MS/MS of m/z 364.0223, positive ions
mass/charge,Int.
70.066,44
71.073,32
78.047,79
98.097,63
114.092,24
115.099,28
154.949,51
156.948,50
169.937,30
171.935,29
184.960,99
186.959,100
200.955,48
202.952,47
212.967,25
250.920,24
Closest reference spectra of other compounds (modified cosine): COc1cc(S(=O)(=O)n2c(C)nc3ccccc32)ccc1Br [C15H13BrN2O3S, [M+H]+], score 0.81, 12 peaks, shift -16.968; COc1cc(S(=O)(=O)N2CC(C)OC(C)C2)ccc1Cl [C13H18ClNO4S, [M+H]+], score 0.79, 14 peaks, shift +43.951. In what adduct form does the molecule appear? [M+H]+. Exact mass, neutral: 363.0140. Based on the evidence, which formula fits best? C13H18BrNO4S. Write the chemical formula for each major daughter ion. 169.937 C6H3BrO+; 98.097 C6H12N+; 78.047 C6H6+; 71.073 C4H9N+; 70.066 C4H8N+. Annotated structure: COc1ccc(S(=O)(=O)N2CC(C)OC(C)C2)cc1Br. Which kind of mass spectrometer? Bruker timsTOF Pro 2. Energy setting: 40 eV. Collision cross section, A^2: 172.2.
